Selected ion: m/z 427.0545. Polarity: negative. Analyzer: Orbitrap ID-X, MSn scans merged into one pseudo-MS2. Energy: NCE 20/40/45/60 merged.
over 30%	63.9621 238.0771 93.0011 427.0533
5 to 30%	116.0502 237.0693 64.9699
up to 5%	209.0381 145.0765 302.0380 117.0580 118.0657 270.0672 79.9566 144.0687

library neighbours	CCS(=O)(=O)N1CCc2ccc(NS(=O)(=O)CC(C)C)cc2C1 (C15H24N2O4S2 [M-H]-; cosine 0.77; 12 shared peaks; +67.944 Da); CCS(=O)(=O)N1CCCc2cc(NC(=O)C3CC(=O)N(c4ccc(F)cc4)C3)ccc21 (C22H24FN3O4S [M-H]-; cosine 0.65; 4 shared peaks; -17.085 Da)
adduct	[M-H]-
neutral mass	428.0631
candidate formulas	C19H22ClO5PS (+0.9 ppm), C22H15F2O5P (-1.7 ppm), C15H17Cl2F3N4O3 (-2.8 ppm), C18H21ClN2O4S2 (-3.2 ppm); 165 CHNOPSFCl formulas within 5 ppm
formula	C18H21ClN2O4S2
precursor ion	C18H20ClN2O4S2-
smiles	CCS(=O)(=O)N1CCc2ccc(NS(=O)(=O)Cc3ccc(Cl)cc3)cc2C1
